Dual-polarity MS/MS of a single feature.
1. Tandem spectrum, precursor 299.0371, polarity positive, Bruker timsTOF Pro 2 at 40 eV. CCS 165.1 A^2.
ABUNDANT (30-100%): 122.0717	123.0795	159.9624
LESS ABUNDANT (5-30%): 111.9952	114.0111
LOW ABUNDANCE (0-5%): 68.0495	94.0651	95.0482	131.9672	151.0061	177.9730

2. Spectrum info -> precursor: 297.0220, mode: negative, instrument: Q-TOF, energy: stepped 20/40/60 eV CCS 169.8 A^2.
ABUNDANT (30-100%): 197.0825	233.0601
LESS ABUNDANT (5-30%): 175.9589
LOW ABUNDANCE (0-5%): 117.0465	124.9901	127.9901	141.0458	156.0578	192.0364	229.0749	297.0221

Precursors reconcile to 298.0298 from 299.0371 as [M+H]+; 298.0293 from 297.0220 as [M-H]-.
{"formula": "C11H11ClN4O2S", "fragments": "from the [M+H]+ precursor, 159.9624 C5H3ClNOS+, 131.9672 C4H3ClNS+, 122.0717 C6H8N3+, 114.0111 C5H5ClN+, 111.9952 C5H3ClN+", "smiles": "O=S(=O)(Cc1nc(C2CC2)n[nH]1)c1ccc(Cl)cn1"}
